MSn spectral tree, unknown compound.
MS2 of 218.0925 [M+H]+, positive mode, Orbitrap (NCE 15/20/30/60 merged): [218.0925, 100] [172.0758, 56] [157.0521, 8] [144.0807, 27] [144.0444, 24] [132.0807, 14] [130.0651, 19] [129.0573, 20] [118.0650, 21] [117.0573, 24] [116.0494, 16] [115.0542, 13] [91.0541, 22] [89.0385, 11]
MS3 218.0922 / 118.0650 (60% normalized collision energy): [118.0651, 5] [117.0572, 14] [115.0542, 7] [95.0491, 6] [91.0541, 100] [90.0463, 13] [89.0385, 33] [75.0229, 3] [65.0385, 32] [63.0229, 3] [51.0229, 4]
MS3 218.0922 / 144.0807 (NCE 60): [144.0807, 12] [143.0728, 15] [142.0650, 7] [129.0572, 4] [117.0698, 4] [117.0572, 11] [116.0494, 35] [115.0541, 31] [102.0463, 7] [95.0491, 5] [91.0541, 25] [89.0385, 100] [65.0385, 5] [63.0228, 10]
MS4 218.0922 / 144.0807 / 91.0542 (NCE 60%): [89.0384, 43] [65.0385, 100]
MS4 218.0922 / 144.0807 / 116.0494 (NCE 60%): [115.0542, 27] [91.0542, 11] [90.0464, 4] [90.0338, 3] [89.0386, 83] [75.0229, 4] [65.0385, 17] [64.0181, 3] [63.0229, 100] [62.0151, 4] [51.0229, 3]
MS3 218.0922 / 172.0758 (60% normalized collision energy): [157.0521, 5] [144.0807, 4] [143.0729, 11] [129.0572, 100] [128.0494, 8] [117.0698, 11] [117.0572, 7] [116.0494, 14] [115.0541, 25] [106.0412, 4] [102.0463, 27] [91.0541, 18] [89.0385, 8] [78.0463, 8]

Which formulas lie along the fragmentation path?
C11H12N3O2+, minus H2N2O gives C11H10NO+
Formula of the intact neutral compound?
C11H11N3O2
Structure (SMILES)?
CCc1ccccc1-n1cc(C(=O)O)nn1
